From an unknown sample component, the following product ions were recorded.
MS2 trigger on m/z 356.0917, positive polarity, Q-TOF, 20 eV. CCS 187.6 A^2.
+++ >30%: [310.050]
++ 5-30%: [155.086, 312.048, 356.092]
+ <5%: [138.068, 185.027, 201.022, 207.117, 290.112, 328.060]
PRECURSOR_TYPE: [M+H]+
Determine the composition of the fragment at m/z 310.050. C12H12N3O5S+
Neutral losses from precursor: C2H4 (ethylene) to 328.060; C2H6O (ethanol) to 310.050
MolecularFormula: C14H17N3O6S
Canonical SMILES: COc1ccc(S(=O)(=O)Nc2cc(C(=O)OCC)n[nH]2)cc1OC
